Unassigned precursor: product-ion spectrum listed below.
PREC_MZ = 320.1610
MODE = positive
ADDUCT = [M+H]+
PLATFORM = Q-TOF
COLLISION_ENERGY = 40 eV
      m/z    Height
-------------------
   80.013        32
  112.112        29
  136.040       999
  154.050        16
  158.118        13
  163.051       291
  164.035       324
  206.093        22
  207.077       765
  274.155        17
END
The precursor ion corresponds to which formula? C16H22N3O4+
Which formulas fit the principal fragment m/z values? 207.077 C10H11N2O3+; 164.035 C8H6NO3+; 163.051 C8H7N2O2+; 136.040 C7H6NO2+; 80.013 C4H2NO+
What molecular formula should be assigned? C16H21N3O4
Structural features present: amide; lactam; pyridine; piperazine
Which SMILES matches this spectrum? CC(C)CC1C(=O)NCCN1C(=O)c1ccc2c(n1)OCCO2
